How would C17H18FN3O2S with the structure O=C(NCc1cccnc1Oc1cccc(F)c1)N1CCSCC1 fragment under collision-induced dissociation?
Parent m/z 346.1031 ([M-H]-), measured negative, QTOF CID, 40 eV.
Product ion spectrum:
| m/z | rel. int. | ion |
|---|---|---|
| 94.030 | 9 | C5H4NO- |
| 102.039 | 89 | C4H8NS- |
| 110.042 | 40 |  |
| 111.025 | 100 | C6H4FO- |
| 121.031 | 17 |  |
| 127.051 | 9 |  |
| 133.023 | 13 |  |
| 188.052 | 23 | C11H7FNO- |
| 217.078 | 17 |  |
| 243.060 | 5 |  |
CCS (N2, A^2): 184.9
